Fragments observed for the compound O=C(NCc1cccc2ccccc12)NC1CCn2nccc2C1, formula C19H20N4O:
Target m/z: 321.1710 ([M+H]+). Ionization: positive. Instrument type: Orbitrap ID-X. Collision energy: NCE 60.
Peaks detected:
81.044 = 35
94.065 = 95
121.076 = 999
141.069 = 544
164.081 = 94
